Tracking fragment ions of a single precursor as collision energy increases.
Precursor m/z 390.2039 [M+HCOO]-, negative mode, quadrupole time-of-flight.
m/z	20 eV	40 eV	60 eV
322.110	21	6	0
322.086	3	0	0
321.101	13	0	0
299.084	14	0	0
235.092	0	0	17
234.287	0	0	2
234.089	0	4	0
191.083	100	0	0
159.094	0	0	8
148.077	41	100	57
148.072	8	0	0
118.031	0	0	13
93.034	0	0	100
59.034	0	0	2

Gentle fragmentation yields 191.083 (C10H11N2O2-) as the main ion, while stronger fragmentation makes 93.034 (C6H5O-) the main ion.
{"fragments": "191.083 C10H11N2O2-, 148.077 C9H10NO-, 118.031 C7H4NO-, 93.034 C6H5O-", "formula": "C19H27N3O3", "smiles": "O=C(NCCC(=O)N1CCCCCC1)NC1CCOc2ccccc21", "name": "1-[3-(azepan-1-yl)-3-oxopropyl]-3-(3,4-dihydro-2H-1-benzopyran-4-yl)urea"}
